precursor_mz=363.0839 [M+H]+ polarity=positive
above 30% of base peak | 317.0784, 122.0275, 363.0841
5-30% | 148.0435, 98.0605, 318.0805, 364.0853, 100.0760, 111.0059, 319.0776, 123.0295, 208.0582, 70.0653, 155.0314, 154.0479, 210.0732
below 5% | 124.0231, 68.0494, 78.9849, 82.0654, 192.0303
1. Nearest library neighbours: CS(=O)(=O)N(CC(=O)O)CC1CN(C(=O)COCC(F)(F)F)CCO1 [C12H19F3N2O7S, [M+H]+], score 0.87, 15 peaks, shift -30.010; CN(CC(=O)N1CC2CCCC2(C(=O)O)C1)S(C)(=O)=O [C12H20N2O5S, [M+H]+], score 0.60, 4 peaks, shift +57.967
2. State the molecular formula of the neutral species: C11H17F3N2O6S
3. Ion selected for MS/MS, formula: C11H18F3N2O6S+
4. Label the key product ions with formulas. 317.0784 C10H16F3N2O4S+; 208.0582 C8H9F3NO2+; 148.0435 C5H10NO2S+; 122.0275 C3H8NO2S+; 111.0059 C3H2F3O+; 100.0760 C5H10NO+; 98.0605 C5H8NO+; 70.0653 C4H8N+
5. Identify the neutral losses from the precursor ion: CH2O2 (formic acid (or H2O + CO)) to 317.0784
6. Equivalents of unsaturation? 3
7. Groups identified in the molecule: carboxylic acid; amide; sulfonamide; morpholine; trifluoromethyl
8. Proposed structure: CS(=O)(=O)N(CC(=O)O)CC1CN(C(=O)CC(F)(F)F)CCO1
9. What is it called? 2-(N-{[4-(3,3,3-trifluoropropanoyl)morpholin-2-yl]methyl}methanesulfonamido)acetic acid
10. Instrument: Bruker timsTOF Pro 2
11. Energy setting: 20/40/60 eV combined
12. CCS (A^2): 166.0
